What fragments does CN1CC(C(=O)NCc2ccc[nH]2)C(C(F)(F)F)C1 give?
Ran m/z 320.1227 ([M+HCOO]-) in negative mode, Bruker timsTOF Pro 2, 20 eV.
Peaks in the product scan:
{92.016, 21}; {107.060, 25}; {135.053, 24}; {135.056, 21}; {155.064, 369}; {175.069, 1000}; {187.088, 28}; {195.076, 792}; {214.098, 69}; {234.106, 147}; {254.111, 323}; {254.118, 63}; {274.117, 486}
